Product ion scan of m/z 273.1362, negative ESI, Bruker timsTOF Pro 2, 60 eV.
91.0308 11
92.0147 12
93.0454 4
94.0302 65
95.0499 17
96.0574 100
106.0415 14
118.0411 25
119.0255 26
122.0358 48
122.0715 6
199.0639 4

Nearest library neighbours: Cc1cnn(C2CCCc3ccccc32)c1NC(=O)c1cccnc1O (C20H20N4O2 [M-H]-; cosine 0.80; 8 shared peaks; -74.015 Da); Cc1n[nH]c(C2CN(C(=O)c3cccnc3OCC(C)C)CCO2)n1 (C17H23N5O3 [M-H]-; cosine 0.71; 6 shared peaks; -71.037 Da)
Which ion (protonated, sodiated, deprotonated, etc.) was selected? [M-H]-
Which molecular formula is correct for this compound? C14H18N4O2
Structural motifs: amide; pyridine; pyrazole
Name: N-(1-tert-butyl-3-methyl-1H-pyrazol-5-yl)-2-hydroxypyridine-3-carboxamide
Write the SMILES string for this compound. Cc1cc(NC(=O)c2cccnc2O)n(C(C)(C)C)n1
